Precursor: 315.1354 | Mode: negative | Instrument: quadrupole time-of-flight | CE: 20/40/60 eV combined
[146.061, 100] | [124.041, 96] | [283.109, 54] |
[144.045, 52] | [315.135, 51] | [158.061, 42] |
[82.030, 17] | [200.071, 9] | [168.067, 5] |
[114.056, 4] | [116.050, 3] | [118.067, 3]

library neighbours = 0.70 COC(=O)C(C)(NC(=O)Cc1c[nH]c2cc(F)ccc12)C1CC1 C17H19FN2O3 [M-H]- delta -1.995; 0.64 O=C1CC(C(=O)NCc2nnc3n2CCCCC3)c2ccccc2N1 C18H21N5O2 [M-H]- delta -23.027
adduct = [M-H]-
neutral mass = 316.1423
formula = C17H20N2O4
fragments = 283.109 C16H15N2O3-, 158.061 C10H8NO-, 146.061 C9H8NO-, 144.045 C9H6NO-, 124.041 C6H6NO2-
name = methyl 1-[3-(2-oxo-1,2,3,4-tetrahydroquinolin-3-yl)propanamido]cyclopropane-1-carboxylate
smiles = COC(=O)C1(NC(=O)CCC2Cc3ccccc3NC2=O)CC1
